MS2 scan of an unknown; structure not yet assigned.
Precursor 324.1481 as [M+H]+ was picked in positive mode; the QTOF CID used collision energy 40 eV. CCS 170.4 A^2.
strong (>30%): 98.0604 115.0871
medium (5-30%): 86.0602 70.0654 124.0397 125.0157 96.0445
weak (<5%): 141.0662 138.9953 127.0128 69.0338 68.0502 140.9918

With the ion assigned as [M+H]+, the free molecule has mass 324.1481 - 1.0073 = 323.1408.
Mass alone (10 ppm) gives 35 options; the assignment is C16H22ClN3O2, error +2.4 ppm, RDBE 7.
How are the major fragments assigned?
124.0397 C6H6NO2+, loss of C10H17ClN2
115.0871 C5H11N2O+, loss of C11H12ClNO
98.0604 C5H8NO+, loss of C11H15ClN2O
86.0602 C4H8NO+, loss of C12H15ClN2O
70.0654 C4H8N+, loss of C12H15ClN2O2; pyrrolinium (proline/pyrrolidine immonium)
Conclusion: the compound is CC(C)(CNC(=O)N1CCC(C(N)=O)C1)c1ccccc1Cl, formula C16H22ClN3O2.
